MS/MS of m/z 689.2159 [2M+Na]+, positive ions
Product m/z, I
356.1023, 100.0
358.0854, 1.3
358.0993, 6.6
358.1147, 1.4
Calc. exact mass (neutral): 333.1123. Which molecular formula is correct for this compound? C14H18F3N3OS. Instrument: Bruker timsTOF Pro 2. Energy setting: 20 eV. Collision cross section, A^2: 242.7.
